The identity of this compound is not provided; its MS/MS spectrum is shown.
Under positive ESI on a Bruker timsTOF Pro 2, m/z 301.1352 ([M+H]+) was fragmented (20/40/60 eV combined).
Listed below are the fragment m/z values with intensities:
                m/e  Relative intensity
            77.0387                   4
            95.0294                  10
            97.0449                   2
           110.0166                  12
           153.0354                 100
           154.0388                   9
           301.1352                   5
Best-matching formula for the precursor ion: C17H18FN2O2+
Anyone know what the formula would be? C17H17FN2O2
Sum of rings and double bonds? 10
Functional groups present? amide, methoxy, benzene ring, pyridine, aryl fluoride
Name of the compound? N-cyclopropyl-2-fluoro-4-methoxy-N-[(pyridin-2-yl)methyl]benzamide
Annotation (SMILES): COc1ccc(C(=O)N(Cc2ccccn2)C2CC2)c(F)c1
